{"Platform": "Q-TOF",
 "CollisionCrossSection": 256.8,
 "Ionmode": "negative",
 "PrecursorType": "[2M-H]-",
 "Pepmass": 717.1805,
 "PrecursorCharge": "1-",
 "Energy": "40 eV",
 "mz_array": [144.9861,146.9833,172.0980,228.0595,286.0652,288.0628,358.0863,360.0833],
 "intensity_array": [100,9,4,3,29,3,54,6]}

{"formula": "C16H19ClFNO5", "fragments": "358.0863 C16H18ClFNO5-; 286.0652 C13H14ClFNO3-; 228.0595 C11H12ClFNO-; 172.0980 C8H14NO3-; 144.9861 C6H3ClFO-", "smiles": "O=C(O)CCN(C(=O)COc1ccc(F)c(Cl)c1)C1CCOCC1"}
